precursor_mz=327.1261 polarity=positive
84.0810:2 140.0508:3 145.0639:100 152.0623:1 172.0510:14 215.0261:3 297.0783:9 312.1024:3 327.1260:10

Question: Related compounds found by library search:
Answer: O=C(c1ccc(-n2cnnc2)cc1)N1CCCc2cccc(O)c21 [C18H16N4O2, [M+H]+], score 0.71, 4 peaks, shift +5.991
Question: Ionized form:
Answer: [M+H]+
Question: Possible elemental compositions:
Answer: C17H15FN4O2 (+2.8 ppm), C9H16F6N4O2 (+3.3 ppm), C20H14N4O (+6.3 ppm), C10H20F2N6S2 (+9.0 ppm); 54 CHNOPSFCl formulas within 10 ppm
Question: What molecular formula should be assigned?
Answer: C17H15FN4O2
Question: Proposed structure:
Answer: COc1ccc(N(C)C(=O)c2ccc(-n3cnnc3)cc2)cc1F
Question: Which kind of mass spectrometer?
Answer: Bruker timsTOF Pro 2
Question: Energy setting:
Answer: 40 eV
Question: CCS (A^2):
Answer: 184.1
